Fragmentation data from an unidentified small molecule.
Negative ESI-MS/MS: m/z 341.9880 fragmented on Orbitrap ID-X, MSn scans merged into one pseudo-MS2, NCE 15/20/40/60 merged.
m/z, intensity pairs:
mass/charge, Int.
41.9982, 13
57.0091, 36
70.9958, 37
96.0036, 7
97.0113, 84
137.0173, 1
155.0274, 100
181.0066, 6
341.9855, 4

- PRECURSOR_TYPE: [M-H]-
- Neutral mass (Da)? 342.9949
- Note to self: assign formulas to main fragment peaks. 97.0113 C5H5S-; 96.0036 C5H4S-; 57.0091 CHN2O-; 41.9982 CNO-
- From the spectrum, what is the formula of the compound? C13H11Cl2N3O2S
- Substructures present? amide; urea; benzene ring; thiophene; aryl chloride
- What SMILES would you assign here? Cc1ccsc1C(=O)NNC(=O)Nc1ccc(Cl)c(Cl)c1
- Best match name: N-(3,4-dichlorophenyl)-2-[(3-methylthien-2-yl)carbonyl]hydrazinecarboxamide
